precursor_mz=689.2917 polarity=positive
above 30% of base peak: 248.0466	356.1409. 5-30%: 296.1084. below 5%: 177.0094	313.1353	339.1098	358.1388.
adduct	[2M+Na]+
formula	C17H23N3O2S
fragments	313.1353 C16H22N2NaOS+; 296.1084 C16H19NNaOS+; 248.0466 C9H11N3NaO2S+
smiles	NC(=O)NC(CC(=O)N1CC2(CCC2)C1C1CC1)c1cccs1
instrument	Bruker timsTOF Pro 2
collision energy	60 eV
ccs	265.6
